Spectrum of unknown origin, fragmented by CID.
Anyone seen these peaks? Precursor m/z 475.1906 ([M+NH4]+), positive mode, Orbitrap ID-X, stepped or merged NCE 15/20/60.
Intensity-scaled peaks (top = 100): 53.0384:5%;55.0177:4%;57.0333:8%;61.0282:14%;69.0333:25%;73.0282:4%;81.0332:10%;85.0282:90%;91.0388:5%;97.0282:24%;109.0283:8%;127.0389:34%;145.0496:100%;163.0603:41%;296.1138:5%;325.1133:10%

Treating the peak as [M+NH4]+ leaves a neutral of 475.1906 - 18.0338 = 457.1568 Da.
Mass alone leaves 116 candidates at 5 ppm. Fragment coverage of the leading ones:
C13H24FN7O10 -0.2 ppm, 100%
C19H22F3N5O5 -1.2 ppm, 99%
C14H28N5O10P -1.3 ppm, 99%
C20H27NO11 -3.6 ppm, 100%
Candidate C20H27NO11 preferred (-3.6 ppm, RDBE 8); candidates such as C13H24FN7O10 achieve the same coverage only with more heteroatom kinds.
Fragment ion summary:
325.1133 C12H21O10+, loss of C8H10N2O
163.0603 C6H11O5+, loss of C14H20N2O6
145.0496 C6H9O4+, loss of C14H22N2O7
127.0389 C6H7O3+, loss of C14H24N2O8
97.0282 C5H5O2+, loss of C15H26N2O9
85.0282 C4H5O2+, loss of C16H26N2O9
81.0332 C5H5O+, loss of C15H26N2O10
69.0333 C4H5O+, loss of C16H26N2O10
61.0282 C2H5O2+, loss of C18H26N2O9
Fragment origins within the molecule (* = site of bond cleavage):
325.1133 *C1OC(COC2OC(CO)C(O)C(O)C2O)C(O)C(O)C1O
163.0603 *C1OC(CO)C(O)C(O)C1O
Identify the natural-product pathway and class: Amino acids and Peptides / Amino acid glycosides / Cyanogenic glycosides
Which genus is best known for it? Prunus
The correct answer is amygdalin, C20H27NO11, SMILES N#CC(OC1OC(COC2OC(CO)C(O)C(O)C2O)C(O)C(O)C1O)c1ccccc1.
